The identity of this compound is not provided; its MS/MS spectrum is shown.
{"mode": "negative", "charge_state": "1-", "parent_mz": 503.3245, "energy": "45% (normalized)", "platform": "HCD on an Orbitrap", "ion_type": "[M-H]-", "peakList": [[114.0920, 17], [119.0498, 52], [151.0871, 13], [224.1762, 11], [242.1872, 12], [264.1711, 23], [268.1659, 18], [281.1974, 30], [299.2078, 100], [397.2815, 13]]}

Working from [M-H]-: M = 503.3245 + 1.0073 = 504.3318 Da.
Mass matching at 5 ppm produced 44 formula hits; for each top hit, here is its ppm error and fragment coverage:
C20H44N10O3S -0.2 ppm, 100%
C24H45FN4O6 -1.1 ppm, 100%
C27H44N4O5 +1.2 ppm, 100%
Equal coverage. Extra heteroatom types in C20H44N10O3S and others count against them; C27H44N4O5 stands (+1.2 ppm, RDBE 8).
Taking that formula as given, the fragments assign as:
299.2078 C14H27N4O3-, loss of C13H16O2
281.1974 C14H25N4O2-, loss of C13H18O3
268.1659 C13H22N3O3-, loss of C14H21NO2
264.1711 C14H22N3O2-, loss of C13H21NO3
119.0498 C8H7O-, loss of C19H36N4O4
These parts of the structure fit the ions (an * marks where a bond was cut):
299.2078 *NC(*)C(=O)NC(C(=O)NCCCCCC(N)=O)C(C)CC
268.1659 *C(=O)NC(C(=O)NCCCCCC(N)=O)C(C)CC
119.0498 *C(*)Cc1ccc(O)cc1
Name: dihexa; Formula: C27H44N4O5; SMILES: CCCCCC(=O)NC(Cc1ccc(O)cc1)C(=O)NC(C(=O)NCCCCCC(N)=O)C(C)CC
